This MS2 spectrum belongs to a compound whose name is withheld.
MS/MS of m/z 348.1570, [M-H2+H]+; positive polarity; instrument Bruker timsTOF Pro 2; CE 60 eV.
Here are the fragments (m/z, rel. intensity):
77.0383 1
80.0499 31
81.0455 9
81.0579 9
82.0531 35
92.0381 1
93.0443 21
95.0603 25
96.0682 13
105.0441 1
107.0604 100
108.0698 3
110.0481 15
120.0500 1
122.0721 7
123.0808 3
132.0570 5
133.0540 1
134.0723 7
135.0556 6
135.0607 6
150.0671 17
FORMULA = C18H19N7O
SMILES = Cn1cncc1CCC(=O)Nc1n[nH]c2c1c(-c1ccccc1)nn2C
NAME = 3-(1-methyl-1H-imidazol-5-yl)-N-{6-methyl-4-phenyl-1H,6H-[1,2]diazolo[3,4-c]pyrazol-3-yl}propanamide
